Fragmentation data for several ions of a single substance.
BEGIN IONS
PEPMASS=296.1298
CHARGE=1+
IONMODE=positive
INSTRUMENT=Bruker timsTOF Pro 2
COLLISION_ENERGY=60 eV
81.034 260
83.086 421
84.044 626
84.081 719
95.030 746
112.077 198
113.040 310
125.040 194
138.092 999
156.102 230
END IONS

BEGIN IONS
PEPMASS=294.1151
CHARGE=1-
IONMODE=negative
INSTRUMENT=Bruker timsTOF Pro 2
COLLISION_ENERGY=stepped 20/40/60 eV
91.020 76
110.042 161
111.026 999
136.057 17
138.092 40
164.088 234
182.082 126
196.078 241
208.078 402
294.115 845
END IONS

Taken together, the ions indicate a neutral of 295.1225 from 296.1298 as [M+H]+; 295.1224 from 294.1151 as [M-H]-.
Q: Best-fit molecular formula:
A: C15H18FNO4
Q: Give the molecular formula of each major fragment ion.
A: from the [M+H]+ precursor, 138.092 C8H12NO+; 113.040 C6H6FO+; 95.030 C6H4F+; 84.081 C5H10N+; 84.044 C4H6NO+
Q: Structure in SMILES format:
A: CC(C)(Oc1ccc(F)cc1)C(=O)NC1CC(C(=O)O)C1
